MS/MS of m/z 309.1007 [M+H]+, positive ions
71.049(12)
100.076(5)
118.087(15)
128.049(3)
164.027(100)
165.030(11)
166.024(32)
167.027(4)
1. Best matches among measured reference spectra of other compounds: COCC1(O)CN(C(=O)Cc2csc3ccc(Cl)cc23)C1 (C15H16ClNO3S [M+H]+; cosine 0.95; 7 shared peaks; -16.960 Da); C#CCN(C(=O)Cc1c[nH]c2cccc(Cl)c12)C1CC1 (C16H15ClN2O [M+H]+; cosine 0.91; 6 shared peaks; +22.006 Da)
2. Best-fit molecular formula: C15H17ClN2O3
3. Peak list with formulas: 164.027 C9H7ClN+; 128.049 C9H6N+; 118.087 C5H12NO2+; 100.076 C5H10NO+; 71.049 C4H7O+
4. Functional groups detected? amide, alcohol, methoxy, benzene ring, indole, aryl chloride
5. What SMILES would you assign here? COCC1(O)CN(C(=O)Cc2c[nH]c3cccc(Cl)c23)C1
6. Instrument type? Bruker timsTOF Pro 2
7. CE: 40 eV
8. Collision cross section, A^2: 167.2
